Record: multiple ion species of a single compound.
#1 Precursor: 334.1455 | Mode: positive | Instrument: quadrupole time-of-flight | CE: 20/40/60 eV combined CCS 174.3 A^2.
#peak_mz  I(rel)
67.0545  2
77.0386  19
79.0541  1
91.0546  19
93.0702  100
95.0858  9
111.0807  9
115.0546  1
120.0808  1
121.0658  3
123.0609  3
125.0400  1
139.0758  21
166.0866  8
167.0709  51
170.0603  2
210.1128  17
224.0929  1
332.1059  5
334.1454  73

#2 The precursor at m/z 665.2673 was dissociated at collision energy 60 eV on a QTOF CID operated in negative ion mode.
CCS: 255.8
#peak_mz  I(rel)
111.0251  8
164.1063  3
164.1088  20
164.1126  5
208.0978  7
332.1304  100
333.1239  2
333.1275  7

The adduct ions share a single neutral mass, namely 333.1382 from 334.1455 as [M+H]+, 333.1373 from 665.2673 as [2M-H]-.
- Identify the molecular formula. C18H20FNO4
- Major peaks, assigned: from the [2M-H]- precursor, 332.1304 C18H19FNO4-, 208.0978 C11H14NO3-, 111.0251 C6H4FO-
- Please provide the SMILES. O=C(O)C12CCC(C(=O)N3CCOc4cccc(F)c4C3)(CC1)C2
